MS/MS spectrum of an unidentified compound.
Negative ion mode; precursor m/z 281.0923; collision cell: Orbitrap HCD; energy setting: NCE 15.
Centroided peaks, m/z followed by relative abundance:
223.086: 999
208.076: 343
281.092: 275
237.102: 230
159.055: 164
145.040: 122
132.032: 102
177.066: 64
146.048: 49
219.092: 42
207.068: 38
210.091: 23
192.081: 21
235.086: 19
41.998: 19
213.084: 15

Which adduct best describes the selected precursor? [M-H]-. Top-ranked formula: C16H14N2O3. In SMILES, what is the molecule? O=C(O)COc1nn(Cc2ccccc2)c2ccccc12. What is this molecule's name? bendazac.
